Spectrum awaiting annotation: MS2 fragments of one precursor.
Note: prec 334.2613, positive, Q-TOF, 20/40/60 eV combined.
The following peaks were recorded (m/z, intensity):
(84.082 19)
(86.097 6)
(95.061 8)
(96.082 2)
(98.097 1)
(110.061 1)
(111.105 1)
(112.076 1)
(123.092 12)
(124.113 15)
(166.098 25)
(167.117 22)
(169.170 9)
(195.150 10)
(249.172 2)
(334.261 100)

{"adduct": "[M+H]+", "precursor_ion": "C18H32N5O+", "diagnostic_ions": "84.082 = tetrahydropyridinium (piperidine type)", "formula": "C18H31N5O", "groups": "tertiary amine; urea; piperidine; pyrazole", "smiles": "CC(Cc1cnn(C)c1)NC(=O)N1CCC(N2CCCCC2)CC1", "name": "N-[1-(1-methyl-1H-pyrazol-4-yl)propan-2-yl]-[1,4'-bipiperidine]-1'-carboxamide"}
